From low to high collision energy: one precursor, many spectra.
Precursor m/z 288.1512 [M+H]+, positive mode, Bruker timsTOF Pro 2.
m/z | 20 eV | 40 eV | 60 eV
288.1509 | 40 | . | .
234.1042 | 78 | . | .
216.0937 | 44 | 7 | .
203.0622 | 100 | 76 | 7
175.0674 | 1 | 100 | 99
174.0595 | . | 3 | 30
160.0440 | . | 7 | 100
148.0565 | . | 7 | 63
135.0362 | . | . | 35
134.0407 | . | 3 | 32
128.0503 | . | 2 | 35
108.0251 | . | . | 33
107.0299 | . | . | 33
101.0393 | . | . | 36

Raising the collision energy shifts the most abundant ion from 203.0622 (C11H8FN2O+) to 160.0440 (C9H5FN2+).
Which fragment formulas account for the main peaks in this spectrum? 234.1042 C12H13FN3O+; 216.0937 C12H11FN3+; 203.0622 C11H8FN2O+; 175.0674 C10H8FN2+; 174.0595 C10H7FN2+; 160.0440 C9H5FN2+
What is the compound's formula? C16H18FN3O
Any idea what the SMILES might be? Cc1nc2c(C(=O)N(C)CC3CC3)cc(F)cc2nc1C
